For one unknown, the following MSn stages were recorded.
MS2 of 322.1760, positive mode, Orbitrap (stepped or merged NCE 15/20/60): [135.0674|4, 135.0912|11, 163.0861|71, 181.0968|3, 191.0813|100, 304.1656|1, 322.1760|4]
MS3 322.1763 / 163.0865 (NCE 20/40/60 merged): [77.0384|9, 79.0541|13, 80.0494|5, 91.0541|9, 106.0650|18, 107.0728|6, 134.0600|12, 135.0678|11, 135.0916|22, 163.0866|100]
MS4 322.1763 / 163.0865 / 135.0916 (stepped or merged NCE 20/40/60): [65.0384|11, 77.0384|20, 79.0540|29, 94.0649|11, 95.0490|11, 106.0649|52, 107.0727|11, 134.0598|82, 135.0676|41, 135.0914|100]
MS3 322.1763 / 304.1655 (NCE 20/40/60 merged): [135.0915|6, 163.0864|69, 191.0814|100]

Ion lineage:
C16H24N3O4+, minus C7H13NO3 gives C9H11N2O+, minus CO gives C8H11N2+
C16H24N3O4+, minus H2O gives C16H22N3O3+
1. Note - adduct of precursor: [M+H]+
2. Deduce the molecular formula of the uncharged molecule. C16H23N3O4
3. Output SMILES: CC(C)CC(NC(=O)Cn1nc2c(cc1=O)CCCC2)C(=O)O
